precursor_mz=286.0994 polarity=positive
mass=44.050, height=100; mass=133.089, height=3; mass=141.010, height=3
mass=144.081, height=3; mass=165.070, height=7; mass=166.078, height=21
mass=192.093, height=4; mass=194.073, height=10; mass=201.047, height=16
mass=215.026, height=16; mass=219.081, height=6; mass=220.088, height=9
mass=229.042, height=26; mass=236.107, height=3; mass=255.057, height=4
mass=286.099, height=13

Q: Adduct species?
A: [M+H]+
Q: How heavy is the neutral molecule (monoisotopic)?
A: 285.0920
Q: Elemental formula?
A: C17H16ClNO
Q: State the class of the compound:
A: Organoheterocyclic compounds > Benzoxepines > Dibenzoxepines
Q: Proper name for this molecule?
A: Asenapine
Q: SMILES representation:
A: CN1CC2c3ccccc3Oc3ccc(Cl)cc3C2C1
Q: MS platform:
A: Orbitrap ID-X
Q: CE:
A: NCE 45
